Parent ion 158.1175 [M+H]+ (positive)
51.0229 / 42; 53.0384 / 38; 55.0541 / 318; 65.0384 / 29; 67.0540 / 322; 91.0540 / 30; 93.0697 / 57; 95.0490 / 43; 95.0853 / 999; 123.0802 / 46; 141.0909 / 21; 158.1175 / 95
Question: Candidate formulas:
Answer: C8H15NO2 (-0.4 ppm)
Question: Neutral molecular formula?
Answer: C8H15NO2
Question: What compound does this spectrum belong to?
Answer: tranexamic acid
Question: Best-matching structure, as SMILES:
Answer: NCC1CCC(C(=O)O)CC1
Question: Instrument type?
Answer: Orbitrap ID-X, MSn scans merged into one pseudo-MS2
Question: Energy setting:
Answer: merged NCE 20/30/40/60
